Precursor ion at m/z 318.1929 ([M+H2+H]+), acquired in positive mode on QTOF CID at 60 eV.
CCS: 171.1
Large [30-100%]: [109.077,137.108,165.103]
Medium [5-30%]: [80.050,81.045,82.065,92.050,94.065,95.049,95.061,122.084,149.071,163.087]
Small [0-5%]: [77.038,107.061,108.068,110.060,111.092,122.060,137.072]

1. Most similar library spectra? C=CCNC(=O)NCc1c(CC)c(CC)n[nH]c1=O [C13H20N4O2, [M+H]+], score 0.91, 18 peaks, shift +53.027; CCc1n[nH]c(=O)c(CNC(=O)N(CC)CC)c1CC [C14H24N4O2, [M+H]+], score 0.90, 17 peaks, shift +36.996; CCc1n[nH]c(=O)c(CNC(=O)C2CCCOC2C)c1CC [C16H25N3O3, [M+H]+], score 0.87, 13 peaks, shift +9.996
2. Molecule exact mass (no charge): 315.1695
3. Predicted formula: C16H21N5O2
4. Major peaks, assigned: 165.103 C9H13N2O+, 137.108 C8H13N2+, 109.077 C6H9N2+
5. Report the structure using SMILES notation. CCc1cnccc1C(=O)NCC1CCC(c2nc(C)n[nH]2)O1
